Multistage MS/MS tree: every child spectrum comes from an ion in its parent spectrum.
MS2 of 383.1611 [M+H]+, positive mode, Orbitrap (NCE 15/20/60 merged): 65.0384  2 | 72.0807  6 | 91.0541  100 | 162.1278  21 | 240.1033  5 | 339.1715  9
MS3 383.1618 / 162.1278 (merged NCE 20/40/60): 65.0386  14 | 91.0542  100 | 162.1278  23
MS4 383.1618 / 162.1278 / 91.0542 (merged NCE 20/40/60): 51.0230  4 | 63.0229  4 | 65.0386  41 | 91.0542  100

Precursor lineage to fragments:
C18H24FN2O6+, minus C7H8FNO6 gives C11H16N+, minus C4H9N gives C7H7+
formula	C18H23FN2O6
smiles	CC(C)C(NC(=O)OCc1ccccc1)C(=O)NC(CC(=O)O)C(=O)CF
